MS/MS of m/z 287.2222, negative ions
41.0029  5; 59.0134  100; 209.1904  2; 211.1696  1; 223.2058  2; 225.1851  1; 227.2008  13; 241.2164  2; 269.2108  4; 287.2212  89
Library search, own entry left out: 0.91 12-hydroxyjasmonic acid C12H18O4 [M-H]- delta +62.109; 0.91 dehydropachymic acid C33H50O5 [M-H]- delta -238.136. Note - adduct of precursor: [M-H]-. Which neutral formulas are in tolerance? C16H32O4 (-2.0 ppm), C17H33FS (+2.7 ppm). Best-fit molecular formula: C16H32O4. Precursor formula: C16H31O4-. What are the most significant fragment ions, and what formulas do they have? 227.2008 C14H27O2-, 59.0134 C2H3O2-, 41.0029 C2HO-. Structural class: Fatty Acyls / Fatty acids and conjugates. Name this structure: 3,15-dihydroxyhexadecanoic acid. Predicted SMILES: CC(O)CCCCCCCCCCCC(O)CC(=O)O. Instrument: Orbitrap ID-X, MSn scans merged into one pseudo-MS2. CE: NCE 20/30/40/60 merged.
